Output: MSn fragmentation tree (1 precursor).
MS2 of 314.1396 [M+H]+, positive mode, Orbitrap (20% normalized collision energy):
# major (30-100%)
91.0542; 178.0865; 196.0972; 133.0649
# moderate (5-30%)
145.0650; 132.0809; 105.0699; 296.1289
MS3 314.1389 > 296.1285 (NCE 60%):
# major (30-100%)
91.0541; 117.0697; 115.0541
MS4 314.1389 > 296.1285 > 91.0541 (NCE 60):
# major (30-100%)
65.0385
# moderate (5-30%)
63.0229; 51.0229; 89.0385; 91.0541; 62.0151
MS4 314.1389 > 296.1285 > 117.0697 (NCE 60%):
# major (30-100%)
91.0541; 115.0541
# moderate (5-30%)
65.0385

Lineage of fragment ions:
C18H20NO4+ -(H2O)-> C18H18NO3+ -(C11H11NO3)-> C7H7+
C18H20NO4+ -(H2O)-> C18H18NO3+ -(C9H9NO3)-> C9H9+
Neutral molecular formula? C18H19NO4
Into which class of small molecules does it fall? Phenylpropanoic acids
Elucidated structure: O=C(O)C(Cc1ccccc1)CN(O)C(=O)Cc1ccccc1
Identified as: CPA inhibitor
